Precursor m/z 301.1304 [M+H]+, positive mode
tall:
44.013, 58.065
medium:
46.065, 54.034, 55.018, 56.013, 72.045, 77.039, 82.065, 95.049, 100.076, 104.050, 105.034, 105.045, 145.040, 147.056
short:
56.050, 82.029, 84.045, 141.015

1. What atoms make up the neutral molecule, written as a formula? C15H16N4O3
2. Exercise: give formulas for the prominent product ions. 95.049 C6H7O+; 72.045 C3H6NO+; 58.065 C3H8N+; 55.018 C3H3O+; 44.013 CH2NO+
3. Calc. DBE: 10
4. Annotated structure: n1nc(-c2ccccc2)oc1C(=O)N1CC(C(=O)NCC)C1
5. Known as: N-ethyl-1-(5-phenyl-1,3,4-oxadiazole-2-carbonyl)azetidine-3-carboxamide
6. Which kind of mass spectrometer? Orbitrap ID-X
7. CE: NCE 60
